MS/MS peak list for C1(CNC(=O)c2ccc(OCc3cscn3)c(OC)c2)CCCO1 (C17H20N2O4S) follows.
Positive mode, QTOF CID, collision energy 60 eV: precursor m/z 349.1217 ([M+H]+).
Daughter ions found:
205.0197/6 [C10H7NO2S+]
204.0122/4 [C10H6NO2S+]
177.0253/6 [C9H7NOS+]
151.0403/21 [C8H7O3+]
149.0297/9
123.0444/10 [C7H7O2+]
98.0064/100 [C4H4NS+]
70.9953/15
Ion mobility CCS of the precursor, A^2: 188.9
